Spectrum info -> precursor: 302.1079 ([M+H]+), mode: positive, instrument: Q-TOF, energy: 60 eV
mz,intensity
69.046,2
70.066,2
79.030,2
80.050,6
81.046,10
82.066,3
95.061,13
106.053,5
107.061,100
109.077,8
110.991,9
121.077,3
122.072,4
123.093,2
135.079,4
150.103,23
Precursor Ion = C14H16N5OS+
Fragments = 150.103 C8H12N3+, 107.061 C6H7N2+, 95.061 C5H7N2+
Formula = C14H15N5OS
Groups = tertiary amine; thiophene; imidazole
Name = 2-(1-{5H,6H,7H,8H-imidazo[1,2-a]pyrazin-7-yl}ethyl)-5-(thiophen-2-yl)-1,3,4-oxadiazole
Smiles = CC(c1nnc(-c2cccs2)o1)N1CCn2ccnc2C1
